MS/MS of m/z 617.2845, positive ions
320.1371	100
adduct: [2M+Na]+
formula: C17H19N3O2
instrument: Bruker timsTOF Pro 2
collision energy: 20/40/60 eV combined
ccs: 241.7
